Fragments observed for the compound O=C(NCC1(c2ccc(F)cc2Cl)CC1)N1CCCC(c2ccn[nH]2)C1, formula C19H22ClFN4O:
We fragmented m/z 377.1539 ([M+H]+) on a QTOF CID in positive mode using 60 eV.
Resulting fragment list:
81.045 / 100
133.076 / 67
135.092 / 55
107.061 / 28
161.071 / 24
106.066 / 18
148.068 / 17
178.098 / 15
121.076 / 14
143.006 / 14
80.050 / 12
147.061 / 12
123.092 / 11
108.081 / 8
155.006 / 8
152.119 / 7
95.061 / 7
83.061 / 7
93.058 / 7
70.066 / 5
CCS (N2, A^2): 178.3
